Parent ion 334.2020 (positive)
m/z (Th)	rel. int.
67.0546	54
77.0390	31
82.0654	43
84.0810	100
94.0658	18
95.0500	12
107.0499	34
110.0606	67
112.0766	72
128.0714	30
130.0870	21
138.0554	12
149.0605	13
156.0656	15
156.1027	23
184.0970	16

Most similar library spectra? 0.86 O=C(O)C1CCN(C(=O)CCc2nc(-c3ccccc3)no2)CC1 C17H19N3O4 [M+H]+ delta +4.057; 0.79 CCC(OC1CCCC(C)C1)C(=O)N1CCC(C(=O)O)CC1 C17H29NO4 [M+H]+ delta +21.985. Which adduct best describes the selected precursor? [M+H]+. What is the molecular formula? C19H27NO4. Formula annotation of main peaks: 112.0766 C6H10NO+; 110.0606 C6H8NO+; 84.0810 C5H10N+; 82.0654 C5H8N+; 67.0546 C5H7+. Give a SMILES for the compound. C1CN(C(=O)CCOc2ccc(C(C)(C)C)cc2)CCC1C(=O)O. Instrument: Bruker timsTOF Pro 2. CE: 60 eV. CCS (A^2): 192.8.
